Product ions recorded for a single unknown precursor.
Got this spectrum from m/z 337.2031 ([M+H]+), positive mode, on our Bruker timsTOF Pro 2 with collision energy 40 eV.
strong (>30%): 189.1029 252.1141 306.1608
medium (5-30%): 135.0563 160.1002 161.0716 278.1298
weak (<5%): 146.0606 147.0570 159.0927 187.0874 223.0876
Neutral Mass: 336.1950
Precursor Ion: C20H25N4O+
Fragments: 306.1608 C19H20N3O+, 278.1298 C17H16N3O+, 252.1141 C15H14N3O+, 189.1029 C11H13N2O+, 160.1002 C10H12N2+
Neutral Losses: CH5N (methylamine) to 306.1608
Formula: C20H24N4O
Rdbe: 11
Groups: amide, secondary amine, aniline nitrogen, benzene ring, pyridine, piperidine
Smiles: CNC1CCCN(c2ccc(C(=O)N3CCc4ccccc43)cn2)C1
